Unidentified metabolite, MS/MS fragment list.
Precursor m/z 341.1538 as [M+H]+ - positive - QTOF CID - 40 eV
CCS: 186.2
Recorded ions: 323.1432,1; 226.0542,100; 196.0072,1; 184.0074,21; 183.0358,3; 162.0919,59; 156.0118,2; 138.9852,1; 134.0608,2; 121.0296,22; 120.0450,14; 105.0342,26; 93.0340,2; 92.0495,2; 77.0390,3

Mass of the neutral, [M+H]+ basis: 341.1538 - 1.0073 = 340.1465 Da
59 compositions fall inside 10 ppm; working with C16H24N2O4S (+2.5 ppm; RDBE 6).
Product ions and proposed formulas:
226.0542 C10H12NO3S+, loss of C6H13NO
184.0074 C7H6NO3S+, loss of C9H19NO
162.0919 C10H12NO+, loss of C6H13NO3S
120.0450 C7H6NO+, loss of C9H19NO3S
105.0342 C7H5O+, loss of C9H20N2O3S; benzoyl
Bond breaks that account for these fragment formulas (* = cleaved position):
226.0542 *C(=O)c1ccc(S(=O)(=O)NC(C)C)cc1
184.0074 *NS(=O)(=O)c1ccc(C(*)=O)cc1
105.0342 *C(=O)c1ccc(*)cc1
Spectrum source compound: CC(C)NS(=O)(=O)c1ccc(C(=O)N2CCC(C)C(O)C2)cc1, C16H24N2O4S.
